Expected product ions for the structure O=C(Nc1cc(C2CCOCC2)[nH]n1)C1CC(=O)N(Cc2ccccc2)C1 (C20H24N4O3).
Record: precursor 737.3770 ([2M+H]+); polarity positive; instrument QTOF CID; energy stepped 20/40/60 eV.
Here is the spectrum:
91.0541 [72] C7H7+, 120.0811 [51] C8H10N+, 168.1132 [37] C8H14N3O+, 250.1194 [394] C12H16N3O3+, 369.1931 [999] C20H25N4O3+
